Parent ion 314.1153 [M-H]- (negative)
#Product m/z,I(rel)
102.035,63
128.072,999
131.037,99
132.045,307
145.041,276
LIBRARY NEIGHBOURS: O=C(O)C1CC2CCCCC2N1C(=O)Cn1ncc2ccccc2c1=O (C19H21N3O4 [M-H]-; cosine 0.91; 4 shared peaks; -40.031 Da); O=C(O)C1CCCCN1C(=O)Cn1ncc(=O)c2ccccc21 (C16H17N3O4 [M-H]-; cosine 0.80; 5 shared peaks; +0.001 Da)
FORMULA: C16H17N3O4
FRAGMENTS: 145.041 C8H5N2O-; 132.045 C8H6NO-; 128.072 C6H10NO2-
SMILES: O=C(O)C1CCCCN1C(=O)Cn1ncc2ccccc2c1=O
INSTRUMENT: Bruker timsTOF Pro 2
COLLISION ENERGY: 40 eV
CCS: 180.0
